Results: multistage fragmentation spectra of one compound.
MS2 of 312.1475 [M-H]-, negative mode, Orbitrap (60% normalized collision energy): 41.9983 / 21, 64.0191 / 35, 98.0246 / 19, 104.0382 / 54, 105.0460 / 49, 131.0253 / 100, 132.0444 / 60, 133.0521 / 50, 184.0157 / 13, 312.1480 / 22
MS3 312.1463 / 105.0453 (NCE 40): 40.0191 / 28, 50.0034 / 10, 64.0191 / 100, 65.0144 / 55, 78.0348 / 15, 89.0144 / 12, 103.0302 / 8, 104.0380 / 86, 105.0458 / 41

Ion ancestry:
C16H18N5O2-, minus C10H13N3O2 gives C6H5N2-
Formula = C16H19N5O2
Smiles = O=C(Nc1ccc2n[nH]nc2c1)C1CC(=O)N(C2CCCC2)C1
